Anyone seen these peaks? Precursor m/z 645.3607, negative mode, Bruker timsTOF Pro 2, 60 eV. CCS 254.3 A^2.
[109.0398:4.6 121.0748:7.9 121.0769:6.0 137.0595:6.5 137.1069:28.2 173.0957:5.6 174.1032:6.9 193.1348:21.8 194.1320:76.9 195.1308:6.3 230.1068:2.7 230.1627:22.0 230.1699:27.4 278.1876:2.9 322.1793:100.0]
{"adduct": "[2M-H]-", "formula": "C16H25N3O4", "rdbe": "6", "name": "2-[1-(1-tert-butyl-5-methyl-1H-pyrazol-3-yl)-N-(oxan-4-yl)formamido]acetic acid", "smiles": "Cc1cc(C(=O)N(CC(=O)O)C2CCOCC2)nn1C(C)(C)C"}
